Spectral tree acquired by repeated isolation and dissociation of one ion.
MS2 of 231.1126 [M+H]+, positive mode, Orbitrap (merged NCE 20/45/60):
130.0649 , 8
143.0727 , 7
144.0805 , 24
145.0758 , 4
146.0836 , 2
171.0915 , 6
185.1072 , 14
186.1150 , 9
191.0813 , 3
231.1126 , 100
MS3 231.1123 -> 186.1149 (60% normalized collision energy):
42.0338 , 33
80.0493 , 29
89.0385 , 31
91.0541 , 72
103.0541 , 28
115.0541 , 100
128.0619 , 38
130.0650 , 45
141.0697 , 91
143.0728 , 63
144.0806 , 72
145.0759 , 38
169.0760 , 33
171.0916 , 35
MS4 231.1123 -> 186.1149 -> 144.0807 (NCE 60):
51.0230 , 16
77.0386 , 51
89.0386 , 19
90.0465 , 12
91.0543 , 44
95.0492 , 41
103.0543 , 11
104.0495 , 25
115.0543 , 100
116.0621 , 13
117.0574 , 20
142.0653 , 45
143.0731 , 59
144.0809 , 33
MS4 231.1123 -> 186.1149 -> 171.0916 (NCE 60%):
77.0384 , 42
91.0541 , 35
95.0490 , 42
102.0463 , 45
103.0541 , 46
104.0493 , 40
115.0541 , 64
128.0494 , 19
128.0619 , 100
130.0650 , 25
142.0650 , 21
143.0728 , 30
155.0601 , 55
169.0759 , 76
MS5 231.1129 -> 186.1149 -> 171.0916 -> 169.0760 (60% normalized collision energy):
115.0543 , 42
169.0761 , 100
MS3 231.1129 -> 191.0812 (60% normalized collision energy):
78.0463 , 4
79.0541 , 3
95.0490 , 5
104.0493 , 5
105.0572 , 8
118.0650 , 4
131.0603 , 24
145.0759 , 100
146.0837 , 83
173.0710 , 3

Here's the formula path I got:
C13H15N2O2+ -(CHO2)-> C12H14N2+ -(C2H4N)-> C10H10N+
C13H15N2O2+ -(CHO2)-> C12H14N2+ -(CH3)-> C11H11N2+ -(H2)-> C11H9N2+
C13H15N2O2+ -(C3H4)-> C10H11N2O2+
Formula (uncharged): C13H14N2O2. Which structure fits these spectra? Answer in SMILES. Cc1cc(C)n(-c2ccc(CC(=O)O)cc2)n1.
